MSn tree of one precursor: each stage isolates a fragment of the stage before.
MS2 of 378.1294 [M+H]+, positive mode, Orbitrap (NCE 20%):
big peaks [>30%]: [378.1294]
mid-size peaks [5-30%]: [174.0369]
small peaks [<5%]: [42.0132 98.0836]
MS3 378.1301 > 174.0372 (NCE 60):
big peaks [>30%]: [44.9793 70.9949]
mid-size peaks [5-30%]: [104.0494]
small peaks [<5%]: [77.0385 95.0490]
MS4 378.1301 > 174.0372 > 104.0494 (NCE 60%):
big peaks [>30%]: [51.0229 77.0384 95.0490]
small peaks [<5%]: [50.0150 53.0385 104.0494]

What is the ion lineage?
C18H24N3O2S2+ -(C8H16N2O2S)-> C10H8NS+
Elemental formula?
C18H23N3O2S2
Give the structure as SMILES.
O=S(=O)(C1CC1)N1CCCN(Cc2csc(-c3ccccc3)n2)CC1
